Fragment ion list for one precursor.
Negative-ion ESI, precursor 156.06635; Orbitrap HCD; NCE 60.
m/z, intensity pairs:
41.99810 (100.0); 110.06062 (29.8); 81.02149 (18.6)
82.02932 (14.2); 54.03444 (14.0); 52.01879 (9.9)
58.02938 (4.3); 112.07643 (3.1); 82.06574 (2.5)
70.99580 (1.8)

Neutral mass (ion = [M-H]-): 156.06635 + 1.0073 = 157.0736 Da.
If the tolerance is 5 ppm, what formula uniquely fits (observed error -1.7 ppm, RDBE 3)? C7H11NO3
Assign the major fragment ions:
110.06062 C6H8NO-, loss of formic acid (or H2O + CO) (CH2O2)
82.02932 C4H4NO-, loss of C3H6O2
81.02149 C4H3NO-, loss of C3H7O2
58.02938 C2H4NO-, loss of C5H6O2
54.03444 C3H4N-, loss of C4H6O3
52.01879 C3H2N-, loss of C4H8O3
41.99810 CNO-, loss of C6H10O2; cyanate
For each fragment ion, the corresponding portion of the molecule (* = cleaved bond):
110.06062 *CCC1CCC(=O)N1
82.02932 *C1CCC(=O)N1
58.02938 *CC(=O)N*
Class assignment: Pyrrolidines
Verdict: O=C(O)CCC1CCC(=O)N1 (formula C7H11NO3).
